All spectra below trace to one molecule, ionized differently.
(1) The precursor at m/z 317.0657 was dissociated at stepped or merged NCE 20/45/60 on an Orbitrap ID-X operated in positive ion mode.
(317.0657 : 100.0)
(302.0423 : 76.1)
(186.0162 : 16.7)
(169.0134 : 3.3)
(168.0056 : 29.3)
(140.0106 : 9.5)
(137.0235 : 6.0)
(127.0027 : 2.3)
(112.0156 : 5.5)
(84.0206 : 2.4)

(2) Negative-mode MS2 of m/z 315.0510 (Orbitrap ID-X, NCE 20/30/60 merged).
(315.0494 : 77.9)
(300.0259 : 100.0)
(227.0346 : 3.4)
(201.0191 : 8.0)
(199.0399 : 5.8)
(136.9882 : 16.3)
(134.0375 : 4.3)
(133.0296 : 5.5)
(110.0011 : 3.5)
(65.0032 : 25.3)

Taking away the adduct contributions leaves 316.0584 from 317.0657 as [M+H]+, 316.0583 from 315.0510 as [M-H]-.
formula	C16H12O7
fragments	from the [M-H]- precursor, 300.0259 C15H8O7-; 134.0375 C8H6O2-; 133.0296 C8H5O2-
name	6-Methoxyluteolin
smiles	c1(=O)cc(-c2ccc(O)c(O)c2)oc2cc(O)c(OC)c(O)c12
reported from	Salvia rosmarinus, Aloysia citrodora, Tanacetum parthenium, Phyla nodiflora and others
